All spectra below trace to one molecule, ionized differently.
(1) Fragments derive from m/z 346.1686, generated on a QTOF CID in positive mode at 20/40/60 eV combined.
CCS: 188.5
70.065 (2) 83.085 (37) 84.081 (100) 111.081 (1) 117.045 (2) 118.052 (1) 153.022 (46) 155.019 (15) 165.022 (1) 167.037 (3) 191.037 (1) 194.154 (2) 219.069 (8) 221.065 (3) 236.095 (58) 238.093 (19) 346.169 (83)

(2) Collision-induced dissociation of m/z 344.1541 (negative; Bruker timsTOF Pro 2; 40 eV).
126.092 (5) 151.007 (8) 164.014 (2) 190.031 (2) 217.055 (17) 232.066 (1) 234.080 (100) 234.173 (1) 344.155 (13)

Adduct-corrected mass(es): 345.1613 from 346.1686 as [M+H]+; 345.1614 from 344.1541 as [M-H]-.
- Formula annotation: C19H24ClN3O
- Write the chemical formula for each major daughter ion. from the [M-H]- precursor, 234.080 C12H13ClN3-; 217.055 C12H10ClN2-; 151.007 C7H4ClN2-; 126.092 C7H12NO-
- Structure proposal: O=C(C1CCCCC1)N1CCCCC1c1nc2cc(Cl)ccc2[nH]1
- Any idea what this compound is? 5-chloro-2-(1-cyclohexanecarbonylpiperidin-2-yl)-1H-1,3-benzodiazole
